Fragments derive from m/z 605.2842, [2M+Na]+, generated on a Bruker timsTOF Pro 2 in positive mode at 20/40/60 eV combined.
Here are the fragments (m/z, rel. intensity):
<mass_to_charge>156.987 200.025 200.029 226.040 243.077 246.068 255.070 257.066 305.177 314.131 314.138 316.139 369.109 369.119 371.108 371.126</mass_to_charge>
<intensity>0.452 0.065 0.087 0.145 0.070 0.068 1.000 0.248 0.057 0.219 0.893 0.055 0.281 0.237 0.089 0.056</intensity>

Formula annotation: C16H21NO4
Which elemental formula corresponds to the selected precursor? C32H42N2NaO8+
Propose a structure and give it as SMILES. CC(C)OC1(C)CC1NC(=O)Cc1ccc(C(=O)O)cc1
